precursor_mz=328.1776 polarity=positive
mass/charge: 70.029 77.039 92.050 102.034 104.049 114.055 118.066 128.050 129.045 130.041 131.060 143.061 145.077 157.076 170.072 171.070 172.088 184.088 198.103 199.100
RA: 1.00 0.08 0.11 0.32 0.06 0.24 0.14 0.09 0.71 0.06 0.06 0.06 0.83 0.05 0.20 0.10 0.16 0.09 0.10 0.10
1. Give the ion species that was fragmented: [M+H]+
2. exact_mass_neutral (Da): 327.1695
3. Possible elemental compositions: C9H23ClFN9O (+1.6 ppm), C17H21N5O2 (+2.4 ppm), C13H27ClFN3O3 (-6.6 ppm), C14H27F2NO3S (+7.2 ppm); 31 CHNOPSFCl formulas within 10 ppm
4. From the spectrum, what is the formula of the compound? C17H21N5O2
5. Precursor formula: C17H22N5O2+
6. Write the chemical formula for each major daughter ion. 172.088 C10H10N3+, 170.072 C10H8N3+, 129.045 C8H5N2+, 114.055 C5H8NO2+, 70.029 C3H4NO+
7. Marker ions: 77.039 = phenyl
8. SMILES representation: n1c(N2CCN(C(=O)N3CCOCC3)CC2)cnc2ccccc12
9. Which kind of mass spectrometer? Bruker timsTOF Pro 2
10. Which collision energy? 60 eV
11. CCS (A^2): 172.8
